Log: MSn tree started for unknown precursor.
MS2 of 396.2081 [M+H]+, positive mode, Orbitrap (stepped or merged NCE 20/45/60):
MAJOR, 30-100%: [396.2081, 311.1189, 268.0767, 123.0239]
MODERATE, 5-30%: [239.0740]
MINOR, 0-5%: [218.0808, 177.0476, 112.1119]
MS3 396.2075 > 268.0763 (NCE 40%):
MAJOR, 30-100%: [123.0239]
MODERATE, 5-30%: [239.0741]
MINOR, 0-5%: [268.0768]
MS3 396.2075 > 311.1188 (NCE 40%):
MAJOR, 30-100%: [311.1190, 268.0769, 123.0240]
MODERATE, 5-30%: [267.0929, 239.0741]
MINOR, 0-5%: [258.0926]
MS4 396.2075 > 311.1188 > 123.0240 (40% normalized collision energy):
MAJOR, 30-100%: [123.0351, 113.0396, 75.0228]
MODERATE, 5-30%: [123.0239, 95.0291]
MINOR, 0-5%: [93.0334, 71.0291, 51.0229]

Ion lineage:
C23H27FN3O2+ -(C7H16N2)-> C16H11FNO2+
C23H27FN3O2+ -(C5H11N)-> C18H16FN2O2+ -(C11H12N2O)-> C7H4FO+
1. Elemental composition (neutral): C23H26FN3O2
2. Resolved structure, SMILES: O=C(NCCN1CCCCC1)c1ccc2c(c1)N(C(=O)c1ccc(F)cc1)CC2
